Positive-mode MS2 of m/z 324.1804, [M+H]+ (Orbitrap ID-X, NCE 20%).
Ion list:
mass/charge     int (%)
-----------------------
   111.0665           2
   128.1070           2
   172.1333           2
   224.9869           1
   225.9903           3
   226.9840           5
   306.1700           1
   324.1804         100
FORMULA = C17H25NO5
GROUPS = ester, alcohol, methoxy, tertiary amine, benzene ring, morpholine
SMILES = COC(=O)c1ccc(OCC(O)CN2CC(C)OC(C)C2)cc1
